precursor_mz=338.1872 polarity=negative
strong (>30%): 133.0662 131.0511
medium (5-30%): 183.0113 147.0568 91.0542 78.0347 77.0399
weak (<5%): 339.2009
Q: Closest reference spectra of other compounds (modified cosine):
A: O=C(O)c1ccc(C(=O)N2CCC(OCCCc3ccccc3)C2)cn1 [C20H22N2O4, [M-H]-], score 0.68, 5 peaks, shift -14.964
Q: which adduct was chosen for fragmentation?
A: [M-H]-
Q: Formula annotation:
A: C20H25N3O2
Q: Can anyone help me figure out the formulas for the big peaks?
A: 133.0662 C9H9O-, 131.0511 C9H7O-, 91.0542 C7H7-, 78.0347 C5H4N-, 77.0399 C6H5-
Q: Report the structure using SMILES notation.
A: CC(NC(=O)N1CCOC(CCc2ccccc2)C1)c1ccncc1
Q: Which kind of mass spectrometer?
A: Bruker timsTOF Pro 2
Q: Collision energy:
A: 40 eV
Q: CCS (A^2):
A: 190.3
